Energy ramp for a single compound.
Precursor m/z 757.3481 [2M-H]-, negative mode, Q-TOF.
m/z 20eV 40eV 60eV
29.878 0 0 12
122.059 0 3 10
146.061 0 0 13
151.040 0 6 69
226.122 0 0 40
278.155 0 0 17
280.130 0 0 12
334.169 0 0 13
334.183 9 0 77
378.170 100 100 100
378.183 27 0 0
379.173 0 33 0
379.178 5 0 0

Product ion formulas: 378.170 C23H24NO4-; 334.183 C22H24NO2-; 278.155 C19H20NO-; 226.122 C15H16NO-; 151.040 C8H7O3-; 146.061 C9H8NO-. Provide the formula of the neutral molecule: C23H25NO4. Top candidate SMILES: O=C(Nc1cccc(COCCc2ccccc2)c1)C1CC2(C1)CC2C(=O)O. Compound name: 5-({3-[(2-phenylethoxy)methyl]phenyl}carbamoyl)spiro[2.3]hexane-1-carboxylic acid.
